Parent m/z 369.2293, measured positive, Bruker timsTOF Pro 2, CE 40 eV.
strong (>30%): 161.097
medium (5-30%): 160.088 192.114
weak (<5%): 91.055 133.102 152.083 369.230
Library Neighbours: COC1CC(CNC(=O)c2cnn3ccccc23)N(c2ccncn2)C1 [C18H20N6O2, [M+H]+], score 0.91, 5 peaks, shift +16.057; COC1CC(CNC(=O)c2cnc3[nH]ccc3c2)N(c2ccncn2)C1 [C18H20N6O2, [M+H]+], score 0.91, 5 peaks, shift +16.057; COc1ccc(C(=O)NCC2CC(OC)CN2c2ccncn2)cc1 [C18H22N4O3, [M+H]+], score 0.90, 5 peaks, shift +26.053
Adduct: [M+H]+
Formula: C21H28N4O2
Fragments: 192.114 C10H14N3O+, 161.097 C11H13O+, 160.088 C9H10N3+, 152.083 C7H10N3O+, 91.055 C7H7+
Diagnostic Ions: 91.055 = benzyl/tropylium
Smiles: COC1CC(CNC(=O)c2ccc(CC(C)C)cc2)N(c2ccncn2)C1
Name: N-{[(2S,4S)-4-methoxy-1-(pyrimidin-4-yl)pyrrolidin-2-yl]methyl}-4-(2-methylpropyl)benzamide
